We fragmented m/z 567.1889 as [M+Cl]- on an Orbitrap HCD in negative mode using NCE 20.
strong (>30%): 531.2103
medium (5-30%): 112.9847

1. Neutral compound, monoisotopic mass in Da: 532.2198
2. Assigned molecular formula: C29H27F3N6O
3. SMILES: Cc1ccc(C(=O)Nc2ccc(CN3CCN(C)CC3)c(C(F)(F)F)c2)cc1C#Cc1cnc2[nH]ncc2c1
